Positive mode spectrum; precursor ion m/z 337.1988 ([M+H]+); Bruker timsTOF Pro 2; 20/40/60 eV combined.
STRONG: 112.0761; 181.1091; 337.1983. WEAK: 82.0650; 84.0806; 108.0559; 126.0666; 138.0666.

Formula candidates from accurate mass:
C15H24N6O3 (+1.6 ppm), C19H28O5 (-6.4 ppm), C16H33O3PS (+8.1 ppm); 29 CHNOPSFCl formulas within 10 ppm
Molecular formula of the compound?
C15H24N6O3
Putative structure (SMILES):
O=C(CN1CCOC(Cn2cncn2)C1)NC1CCCCNC1=O
